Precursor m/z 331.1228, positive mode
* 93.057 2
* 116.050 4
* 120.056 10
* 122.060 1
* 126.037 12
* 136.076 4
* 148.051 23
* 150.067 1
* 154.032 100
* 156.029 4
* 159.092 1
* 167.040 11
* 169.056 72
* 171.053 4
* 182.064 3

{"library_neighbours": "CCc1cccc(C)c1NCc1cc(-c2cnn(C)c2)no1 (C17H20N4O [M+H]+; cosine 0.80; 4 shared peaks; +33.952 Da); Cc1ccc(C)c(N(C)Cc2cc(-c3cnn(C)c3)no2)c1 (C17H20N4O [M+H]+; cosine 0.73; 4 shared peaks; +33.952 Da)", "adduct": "[M+H]+", "formula": "C16H18N4O2S", "precursor_ion": "C16H19N4O2S+", "fragments": "171.053 C10H7N2O+", "rdbe": "10", "name": "2-methoxy-N-{[3-(1-methyl-1H-pyrazol-4-yl)-1,2-oxazol-5-yl]methyl}-4-(methylsulfanyl)aniline", "smiles": "COc1cc(SC)ccc1NCc1cc(-c2cnn(C)c2)no1", "instrument": "Bruker timsTOF Pro 2", "collision_energy": "40 eV", "ccs": "185.8"}
